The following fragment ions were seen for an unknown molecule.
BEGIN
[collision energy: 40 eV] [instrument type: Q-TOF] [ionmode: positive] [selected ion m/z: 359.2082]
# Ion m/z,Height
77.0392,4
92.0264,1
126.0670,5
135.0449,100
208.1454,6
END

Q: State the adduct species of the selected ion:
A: [M+H]+
Q: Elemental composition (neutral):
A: C19H26N4O3
Q: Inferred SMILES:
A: COc1ccccc1C(=O)NC1CCCCC1Cc1nn(C)c(=O)n1C
